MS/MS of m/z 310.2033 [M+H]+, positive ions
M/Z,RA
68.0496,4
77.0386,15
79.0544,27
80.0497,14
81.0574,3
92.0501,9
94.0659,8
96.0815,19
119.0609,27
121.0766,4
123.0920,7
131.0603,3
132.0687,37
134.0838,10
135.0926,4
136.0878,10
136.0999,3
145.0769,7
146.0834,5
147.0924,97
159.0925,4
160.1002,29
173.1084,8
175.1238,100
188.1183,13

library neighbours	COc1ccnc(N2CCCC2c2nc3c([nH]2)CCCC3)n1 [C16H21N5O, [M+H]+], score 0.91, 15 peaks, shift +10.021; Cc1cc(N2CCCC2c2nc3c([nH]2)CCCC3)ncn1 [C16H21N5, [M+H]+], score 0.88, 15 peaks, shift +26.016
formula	C18H23N5
fragments	175.1238 C11H15N2+; 160.1002 C10H12N2+; 147.0924 C9H11N2+; 132.0687 C8H8N2+; 119.0609 C7H7N2+
smiles	c1cc(N2CCCC2c2nc3c([nH]2)CCCC3)nc(C2CC2)n1
instrument	Bruker timsTOF Pro 2
collision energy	60 eV
ccs	177.4
